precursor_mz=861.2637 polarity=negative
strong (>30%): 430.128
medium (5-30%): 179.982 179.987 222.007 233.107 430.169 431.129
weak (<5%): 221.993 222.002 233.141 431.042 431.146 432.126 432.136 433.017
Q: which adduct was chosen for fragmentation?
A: [2M-H]-
Q: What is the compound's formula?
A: C20H22ClN5O4
Q: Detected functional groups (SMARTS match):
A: amide; lactam; benzene ring; pyrazole; aryl chloride
Q: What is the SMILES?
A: c1(NC(=O)CN2C(=O)COc3ccc(Cl)cc32)cnn(CC(=O)NC2CCCC2)c1
Q: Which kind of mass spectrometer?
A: Bruker timsTOF Pro 2
Q: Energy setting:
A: stepped 20/40/60 eV
